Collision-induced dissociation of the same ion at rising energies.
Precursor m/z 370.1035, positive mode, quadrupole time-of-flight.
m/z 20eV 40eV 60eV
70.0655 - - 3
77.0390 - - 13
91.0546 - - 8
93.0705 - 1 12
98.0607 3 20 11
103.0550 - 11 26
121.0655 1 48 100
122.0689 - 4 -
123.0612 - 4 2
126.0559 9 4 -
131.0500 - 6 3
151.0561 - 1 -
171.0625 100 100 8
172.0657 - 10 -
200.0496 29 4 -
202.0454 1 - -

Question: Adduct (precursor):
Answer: [M+H]+
Question: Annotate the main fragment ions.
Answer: 171.0625 C9H9F2O+, 98.0607 C5H8NO+, 77.0390 C6H5+
Question: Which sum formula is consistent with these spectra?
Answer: C16H17F2N3O3S
Question: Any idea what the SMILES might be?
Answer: CC(Sc1nnc(CN2CCCC2=O)o1)c1ccc(OC(F)F)cc1
